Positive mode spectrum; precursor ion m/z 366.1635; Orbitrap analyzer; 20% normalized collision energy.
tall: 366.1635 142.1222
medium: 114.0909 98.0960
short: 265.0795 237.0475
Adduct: [M+H]+
Neutral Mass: 365.1562
Precursor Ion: C21H24N3OS+
Fragments: 142.1222 C8H16NO+, 114.0909 C6H12NO+, 98.0960 C6H12N+
Formula: C21H23N3OS
Rdbe: 12
Class: Benzothiazines / Phenothiazines
Groups: alcohol; tertiary amine; aniline nitrogen; nitrile; benzene ring; piperidine
Name: periciazine
Smiles: N#Cc1ccc2c(c1)N(CCCN1CCC(O)CC1)c1ccccc1S2
